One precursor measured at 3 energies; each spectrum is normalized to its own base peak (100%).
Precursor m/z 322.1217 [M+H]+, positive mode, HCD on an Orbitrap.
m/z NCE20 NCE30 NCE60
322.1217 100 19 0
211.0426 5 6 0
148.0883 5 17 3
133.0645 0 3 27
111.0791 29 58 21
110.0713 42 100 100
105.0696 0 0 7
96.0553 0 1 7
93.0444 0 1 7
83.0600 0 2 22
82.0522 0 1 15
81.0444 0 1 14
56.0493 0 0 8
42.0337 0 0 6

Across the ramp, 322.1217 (C15H20N3O3S+) is the base peak at the low end and 110.0713 (C5H8N3+) at the high end.
Fragments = 148.0883 C10H12O+; 133.0645 C9H9O+; 111.0791 C5H9N3+; 110.0713 C5H8N3+; 83.0600 C4H7N2+; 82.0522 C4H6N2+; 81.0444 C4H5N2+
Formula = C15H19N3O3S
Smiles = CN(c1ccn(C)n1)S(=O)(=O)c1ccc2c(c1)CC(C)(C)O2
